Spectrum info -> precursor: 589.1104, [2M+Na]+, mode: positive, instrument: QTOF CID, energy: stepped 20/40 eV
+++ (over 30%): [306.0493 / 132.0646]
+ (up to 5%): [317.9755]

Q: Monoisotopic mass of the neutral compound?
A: 283.0611
Q: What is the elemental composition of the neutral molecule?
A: C13H14ClNO4
Q: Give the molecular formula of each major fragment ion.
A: 306.0493 C13H14ClNNaO4+, 132.0646 C5H10NO3+
Q: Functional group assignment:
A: carboxylic acid; amide; benzene ring; morpholine; aryl chloride
Q: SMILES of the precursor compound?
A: Clc1cccc(CC(=O)N2CCOCC2C(=O)O)c1
